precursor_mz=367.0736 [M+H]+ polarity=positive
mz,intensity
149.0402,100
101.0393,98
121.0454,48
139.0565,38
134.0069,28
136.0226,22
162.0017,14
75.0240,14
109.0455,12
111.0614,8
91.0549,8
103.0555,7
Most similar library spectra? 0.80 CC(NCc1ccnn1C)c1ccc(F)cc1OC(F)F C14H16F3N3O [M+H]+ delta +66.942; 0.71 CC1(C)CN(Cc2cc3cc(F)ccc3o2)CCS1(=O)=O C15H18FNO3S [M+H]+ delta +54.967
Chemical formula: C17H13F3N2O2S
Product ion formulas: 149.0402 C9H6FO+; 121.0454 C8H6F+
Please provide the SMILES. CC(NC(=O)c1ccc2ncsc2c1)c1ccc(F)cc1OC(F)F
MS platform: Bruker timsTOF Pro 2
Which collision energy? 60 eV
CCS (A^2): 180.5
